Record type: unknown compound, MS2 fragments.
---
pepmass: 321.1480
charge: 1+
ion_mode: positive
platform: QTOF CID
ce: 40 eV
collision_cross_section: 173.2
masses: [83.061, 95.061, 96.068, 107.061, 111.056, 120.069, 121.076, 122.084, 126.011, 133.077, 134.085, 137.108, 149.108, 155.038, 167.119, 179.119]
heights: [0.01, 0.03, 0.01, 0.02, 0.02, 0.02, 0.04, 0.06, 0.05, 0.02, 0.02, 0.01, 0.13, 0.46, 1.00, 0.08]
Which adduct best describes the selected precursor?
[M+H]+
Best-fit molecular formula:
C16H21ClN4O
Deduced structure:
Cc1cc(Cl)cnc1NCC1CCCOC1c1nccn1C
Proper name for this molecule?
5-chloro-3-methyl-N-{[(2R,3S)-2-(1-methyl-1H-imidazol-2-yl)oxan-3-yl]methyl}pyridin-2-amine
